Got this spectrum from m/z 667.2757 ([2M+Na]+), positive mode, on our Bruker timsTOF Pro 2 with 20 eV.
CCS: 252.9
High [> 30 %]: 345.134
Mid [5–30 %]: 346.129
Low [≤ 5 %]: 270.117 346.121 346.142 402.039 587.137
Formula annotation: C18H18N4O2. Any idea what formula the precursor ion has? C36H36N8NaO4+. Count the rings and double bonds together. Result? 12.
